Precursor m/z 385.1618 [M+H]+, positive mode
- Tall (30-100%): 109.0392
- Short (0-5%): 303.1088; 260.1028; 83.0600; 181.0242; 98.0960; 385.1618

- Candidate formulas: C18H20N6O4 (-0.2 ppm), C17H28Cl2F2N2O (-0.4 ppm), C15H24ClF3N4O2 (+1.4 ppm), C15H29FN2O4S2 (-2.0 ppm), C15H21FN6O5 (-3.2 ppm); 53 CHNOPSFCl formulas within 5 ppm
- Write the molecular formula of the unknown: C18H20N6O4
- The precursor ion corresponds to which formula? C18H21N6O4+
- Structure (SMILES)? Cn1cc(C(=O)NCC2CCN(C(=O)c3ncoc3-c3ccon3)CC2)cn1
- Instrument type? Orbitrap ID-X
- CE: NCE 30
